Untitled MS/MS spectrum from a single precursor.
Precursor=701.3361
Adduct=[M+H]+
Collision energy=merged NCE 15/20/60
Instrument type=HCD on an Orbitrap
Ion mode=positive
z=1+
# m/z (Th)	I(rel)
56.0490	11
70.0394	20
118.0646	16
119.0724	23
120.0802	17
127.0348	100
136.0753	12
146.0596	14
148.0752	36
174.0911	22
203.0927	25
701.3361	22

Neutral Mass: 700.3297
Precursor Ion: C37H43F2N8O4+
Formula: C37H42F2N8O4
Class: Organoheterocyclic compounds > Diazinanes > Piperazines
Smiles: CCC(C(C)O)n1ncn(-c2ccc(N3CCN(c4ccc(OCC5COC(Cn6cncn6)(c6ccc(F)cc6F)C5)cc4)CC3)cc2)c1=O
Name: Posaconazole
